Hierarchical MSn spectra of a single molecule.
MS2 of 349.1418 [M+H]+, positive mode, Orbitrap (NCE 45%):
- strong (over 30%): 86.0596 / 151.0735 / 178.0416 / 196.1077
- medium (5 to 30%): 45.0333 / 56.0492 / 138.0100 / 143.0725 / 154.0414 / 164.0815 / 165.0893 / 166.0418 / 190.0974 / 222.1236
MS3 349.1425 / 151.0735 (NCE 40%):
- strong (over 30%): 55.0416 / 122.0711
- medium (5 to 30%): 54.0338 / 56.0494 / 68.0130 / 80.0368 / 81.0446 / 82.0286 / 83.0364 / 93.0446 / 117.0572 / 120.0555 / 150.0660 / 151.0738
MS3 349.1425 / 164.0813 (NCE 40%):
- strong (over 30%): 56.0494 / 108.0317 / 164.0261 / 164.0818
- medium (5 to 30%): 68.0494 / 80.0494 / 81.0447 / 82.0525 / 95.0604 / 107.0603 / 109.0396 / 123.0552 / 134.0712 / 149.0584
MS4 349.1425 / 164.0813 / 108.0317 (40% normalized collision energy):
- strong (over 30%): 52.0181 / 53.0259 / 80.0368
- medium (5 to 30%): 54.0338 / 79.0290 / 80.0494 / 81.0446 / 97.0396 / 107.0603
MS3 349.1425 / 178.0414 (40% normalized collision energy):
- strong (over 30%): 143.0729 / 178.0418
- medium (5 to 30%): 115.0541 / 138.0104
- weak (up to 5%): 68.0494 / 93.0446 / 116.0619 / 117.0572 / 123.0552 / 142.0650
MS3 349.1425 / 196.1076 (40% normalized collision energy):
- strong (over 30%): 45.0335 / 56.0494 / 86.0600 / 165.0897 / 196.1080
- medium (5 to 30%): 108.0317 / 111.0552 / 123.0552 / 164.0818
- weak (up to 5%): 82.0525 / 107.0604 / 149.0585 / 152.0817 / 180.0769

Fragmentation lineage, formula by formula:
C17H22ClN4O2+, minus C9H12ClNO gives C8H10N3O+, minus C3H6N gives C5H4N2O+
C17H22ClN4O2+, minus C7H13N3O2 gives C10H9ClN+
C17H22ClN4O2+, minus C8H8ClN gives C9H14N3O2+
1. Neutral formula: C17H21ClN4O2
2. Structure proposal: COCc1nc(OC)cc(N2CCN(c3cccc(Cl)c3)CC2)n1
